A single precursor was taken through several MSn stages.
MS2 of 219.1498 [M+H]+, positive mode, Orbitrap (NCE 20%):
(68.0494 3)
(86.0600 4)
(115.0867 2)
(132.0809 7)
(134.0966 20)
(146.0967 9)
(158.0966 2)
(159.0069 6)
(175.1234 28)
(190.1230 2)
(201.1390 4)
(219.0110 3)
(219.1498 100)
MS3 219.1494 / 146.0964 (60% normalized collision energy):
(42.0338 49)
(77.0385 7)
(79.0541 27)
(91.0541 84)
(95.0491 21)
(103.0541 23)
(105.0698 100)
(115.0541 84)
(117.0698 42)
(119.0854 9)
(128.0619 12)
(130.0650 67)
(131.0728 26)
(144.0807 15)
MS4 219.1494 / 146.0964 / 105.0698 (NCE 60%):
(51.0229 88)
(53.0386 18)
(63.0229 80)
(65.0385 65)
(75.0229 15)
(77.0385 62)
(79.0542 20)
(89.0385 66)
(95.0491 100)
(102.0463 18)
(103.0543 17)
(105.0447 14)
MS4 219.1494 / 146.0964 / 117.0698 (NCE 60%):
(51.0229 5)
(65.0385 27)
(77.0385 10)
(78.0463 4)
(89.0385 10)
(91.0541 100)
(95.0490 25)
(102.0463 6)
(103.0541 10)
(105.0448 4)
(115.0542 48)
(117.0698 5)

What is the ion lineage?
C13H19N2O+, minus C3H7NO gives C10H12N+, minus C2H3N gives C8H9+
C13H19N2O+, minus C3H7NO gives C10H12N+, minus CH3N gives C9H9+
{"formula": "C13H18N2O", "smiles": "OC1CNCC1N1CCc2ccccc2C1", "name": "(3~{R},4~{R})-4-(3,4-dihydro-1~{H}-isoquinolin-2-yl)pyrrolidin-3-ol"}
